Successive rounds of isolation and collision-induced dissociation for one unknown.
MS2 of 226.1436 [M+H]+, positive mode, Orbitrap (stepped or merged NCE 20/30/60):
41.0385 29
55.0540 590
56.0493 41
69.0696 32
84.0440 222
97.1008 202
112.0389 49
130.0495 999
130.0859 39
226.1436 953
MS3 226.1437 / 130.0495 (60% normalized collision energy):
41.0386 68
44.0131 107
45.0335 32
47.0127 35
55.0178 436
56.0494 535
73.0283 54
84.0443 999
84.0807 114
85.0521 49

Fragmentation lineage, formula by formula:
C12H20NO3+, minus C7H12 gives C5H8NO3+
{"formula": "C12H19NO3", "smiles": "O=C(O)C1CC(=O)N(C2CCC(C)CC2)C1"}
